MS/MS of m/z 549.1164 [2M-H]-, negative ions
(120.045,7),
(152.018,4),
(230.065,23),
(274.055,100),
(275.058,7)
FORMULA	C14H13NO3S
FRAGMENTS	274.055 C14H12NO3S-; 230.065 C13H12NOS-; 120.045 C7H6NO-
SMILES	O=C(O)c1cccc(C(=O)NCCc2ccsc2)c1
INSTRUMENT	Bruker timsTOF Pro 2
COLLISION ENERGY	20/40/60 eV combined
CCS	231.4
